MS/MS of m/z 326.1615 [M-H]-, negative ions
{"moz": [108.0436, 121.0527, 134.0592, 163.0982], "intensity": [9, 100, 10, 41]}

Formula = C17H21N5O2
Precursor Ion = C17H20N5O2-
Fragments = 163.0982 C8H11N4-; 134.0592 C6H6N4-; 108.0436 C4H4N4-
Smiles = COc1ccc(C)cc1NC(=O)Nc1cnc(N2CCCC2)nc1
Instrument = Orbitrap ID-X
Collision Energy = NCE 60
